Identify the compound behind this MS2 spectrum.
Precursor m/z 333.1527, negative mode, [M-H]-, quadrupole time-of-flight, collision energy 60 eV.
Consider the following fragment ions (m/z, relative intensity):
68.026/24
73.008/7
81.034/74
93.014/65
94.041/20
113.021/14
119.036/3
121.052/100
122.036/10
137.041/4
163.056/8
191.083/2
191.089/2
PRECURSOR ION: C17H19F2N4O-
FRAGMENTS: 122.036 C5H4N3O-; 121.052 C5H5N4-; 113.021 C6H3F2-; 94.041 C4H4N3-; 93.014 C6H2F-; 73.008 C6H-; 68.026 C2H2N3-
FORMULA: C17H20F2N4O
GROUPS: amide; benzene ring; aryl fluoride
SMILES: O=C(CCc1nnc[nH]1)NC1(c2ccc(F)cc2F)CCCCC1
